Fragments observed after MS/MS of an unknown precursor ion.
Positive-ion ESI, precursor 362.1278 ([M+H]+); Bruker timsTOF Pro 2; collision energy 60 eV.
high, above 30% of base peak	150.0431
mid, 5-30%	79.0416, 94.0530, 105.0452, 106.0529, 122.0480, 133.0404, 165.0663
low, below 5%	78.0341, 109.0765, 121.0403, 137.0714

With [M+H]+ as the ion type, we get M = 362.1278 - 1.0073 = 361.1205.
At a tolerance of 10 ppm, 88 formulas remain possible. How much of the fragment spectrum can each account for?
C16H19N5O3S -0.9 ppm, 100%
C13H17F2N5O5 +2.1 ppm, 100%
C18H20ClN3O3 +3.3 ppm, 100%
Fragment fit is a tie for C18H20ClN3O3 and C16H19N5O3S. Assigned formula C18H20ClN3O3 (+3.3 ppm, RDBE 10).
Candidate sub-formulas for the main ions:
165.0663 C8H9N2O2+, loss of C10H12ClNO
133.0404 C7H5N2O+, loss of C11H16ClNO2
106.0529 C6H6N2+, loss of C12H15ClNO3
105.0452 C6H5N2+, loss of C12H16ClNO3
79.0416 C5H5N+, loss of C13H16ClN2O3
Everything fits COc1ncc(C)cc1NC(=O)N1CCOC(c2ccc(Cl)cc2)C1, a C18H20ClN3O3 molecule.
